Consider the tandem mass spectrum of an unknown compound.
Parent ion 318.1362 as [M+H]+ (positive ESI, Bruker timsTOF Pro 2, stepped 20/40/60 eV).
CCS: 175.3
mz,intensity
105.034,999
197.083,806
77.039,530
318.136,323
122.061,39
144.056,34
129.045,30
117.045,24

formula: C18H15N5O
smiles: CC(NC(=O)c1ccccc1)c1nc2c3ccccc3ncn2n1
